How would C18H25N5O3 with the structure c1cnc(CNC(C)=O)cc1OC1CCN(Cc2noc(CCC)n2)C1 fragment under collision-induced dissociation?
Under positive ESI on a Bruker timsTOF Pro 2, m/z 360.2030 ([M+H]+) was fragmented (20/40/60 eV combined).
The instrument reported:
above 30% of base peak: 194.129 / 82.065 / 360.203
5-30%: 124.087 / 167.082 / 125.071 / 108.045 / 248.139
below 5%: 107.061 / 149.071 / 80.049 / 67.042 / 165.103
Ion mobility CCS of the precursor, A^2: 186.6
